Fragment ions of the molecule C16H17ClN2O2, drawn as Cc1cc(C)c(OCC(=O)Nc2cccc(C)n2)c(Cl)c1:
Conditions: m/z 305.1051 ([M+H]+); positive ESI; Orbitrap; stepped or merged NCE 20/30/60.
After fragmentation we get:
Product m/z	I(rel)	Ion
81.0571	8
105.0697	2	C8H9+
107.0728	2
108.0680	100	C6H8N2+
109.0759	3	C6H9N2+
110.0599	3
121.0759	6	C7H9N2+
135.0552	8	C7H7N2O+
135.0803	3	C9H11O+
149.0709	10	C8H9N2O+
150.0786	46	C8H10N2O+
161.0596	11	C10H9O2+
169.0416	3	C9H10ClO+
269.1286	4	C16H17N2O2+
305.1049	58	C16H18ClN2O2+
